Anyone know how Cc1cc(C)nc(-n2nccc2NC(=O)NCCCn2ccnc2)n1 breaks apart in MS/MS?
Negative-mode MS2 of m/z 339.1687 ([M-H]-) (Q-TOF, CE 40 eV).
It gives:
Peak m/z:
65.0145, 67.0308, 81.0446, 107.0359, 108.0211, 122.0720, 146.0741, 171.0670, 188.0947
intensity:
3, 6, 3, 28, 92, 55, 6, 41, 100
annotation:
C3HN2-, C3H3N2-, C4H5N2-, C4H3N4-, C4H2N3O-, C6H8N3-, -, C9H7N4-, C9H10N5-
CCS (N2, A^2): 197.1
